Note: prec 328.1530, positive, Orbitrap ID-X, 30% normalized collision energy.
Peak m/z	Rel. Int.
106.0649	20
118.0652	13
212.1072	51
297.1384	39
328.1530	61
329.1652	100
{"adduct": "[M+Na]+", "candidate_formulas": "C14H24FNO5 (-0.2 ppm), C10H20F5N5 (-0.4 ppm), C18H19N5 (-0.9 ppm), C15H28FNS2 (-3.1 ppm), C17H23NO4 (+3.5 ppm); 8 CHNOPSFCl formulas within 5 ppm", "formula": "C17H23NO4", "smiles": "COC(=O)C(NC(=O)OCc1ccccc1)C1CCCCC1"}
